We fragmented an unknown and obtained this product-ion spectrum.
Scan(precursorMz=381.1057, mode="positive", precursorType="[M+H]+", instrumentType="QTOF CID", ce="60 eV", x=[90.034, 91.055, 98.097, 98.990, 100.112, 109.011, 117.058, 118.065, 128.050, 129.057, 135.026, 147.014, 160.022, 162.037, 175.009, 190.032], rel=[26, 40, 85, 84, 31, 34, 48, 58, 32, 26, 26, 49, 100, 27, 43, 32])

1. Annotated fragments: 160.022 C9H6NS+, 147.014 C8H5NS+, 98.097 C6H12N+
2. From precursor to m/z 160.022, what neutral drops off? C7H15N3O3S
3. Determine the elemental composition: C16H20N4O3S2
4. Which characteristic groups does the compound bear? amide, sulfonamide, benzene ring, piperidine
5. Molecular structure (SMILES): Cc1nnsc1C(=O)Nc1ccc(S(=O)(=O)N2CCC(C)CC2)cc1
